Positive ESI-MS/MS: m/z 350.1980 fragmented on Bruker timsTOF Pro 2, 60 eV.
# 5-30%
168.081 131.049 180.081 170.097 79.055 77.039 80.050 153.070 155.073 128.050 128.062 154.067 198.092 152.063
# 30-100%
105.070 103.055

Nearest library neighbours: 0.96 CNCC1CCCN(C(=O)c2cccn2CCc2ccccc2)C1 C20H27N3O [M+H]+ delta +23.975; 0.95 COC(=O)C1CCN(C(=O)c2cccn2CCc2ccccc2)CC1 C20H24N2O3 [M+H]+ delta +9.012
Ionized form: [M+H]+
Which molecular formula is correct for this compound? C20H23N5O
Compound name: N-methyl-1-(2-phenylethyl)-N-({5H,6H,7H-pyrrolo[2,1-c][1,2,4]triazol-3-yl}methyl)-1H-pyrrole-2-carboxamide
SMILES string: CN(Cc1nnc2n1CCC2)C(=O)c1cccn1CCc1ccccc1
